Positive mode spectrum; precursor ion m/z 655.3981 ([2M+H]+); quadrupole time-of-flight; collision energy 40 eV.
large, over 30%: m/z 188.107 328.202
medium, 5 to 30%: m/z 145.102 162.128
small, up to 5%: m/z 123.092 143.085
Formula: C19H25N3O2
Smiles: Cc1noc(C)c1CCNC(=O)N1CCC(Cc2ccccc2)C1
